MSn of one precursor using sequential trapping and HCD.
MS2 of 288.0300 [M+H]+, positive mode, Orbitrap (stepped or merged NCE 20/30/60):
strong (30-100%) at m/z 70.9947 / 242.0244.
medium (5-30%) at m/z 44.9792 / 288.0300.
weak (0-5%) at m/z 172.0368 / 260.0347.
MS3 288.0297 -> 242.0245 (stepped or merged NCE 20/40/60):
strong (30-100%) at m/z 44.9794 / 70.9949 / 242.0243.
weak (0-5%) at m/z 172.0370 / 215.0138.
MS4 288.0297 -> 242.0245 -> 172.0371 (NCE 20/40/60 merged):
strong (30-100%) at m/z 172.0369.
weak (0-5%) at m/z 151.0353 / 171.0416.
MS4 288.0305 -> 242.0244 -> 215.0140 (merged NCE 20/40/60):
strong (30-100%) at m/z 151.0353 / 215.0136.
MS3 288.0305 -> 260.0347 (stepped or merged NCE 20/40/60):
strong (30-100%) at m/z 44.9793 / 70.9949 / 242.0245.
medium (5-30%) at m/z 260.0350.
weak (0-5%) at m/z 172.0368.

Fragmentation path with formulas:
C12H9F3NO2S+ -(CH2O2)-> C11H7F3NS+ -(CHN)-> C10H6F3S+
C12H9F3NO2S+ -(CO)-> C11H9F3NOS+
FORMULA: C12H8F3NO2S
SMILES: O=C(O)Cc1csc(-c2cccc(C(F)(F)F)c2)n1
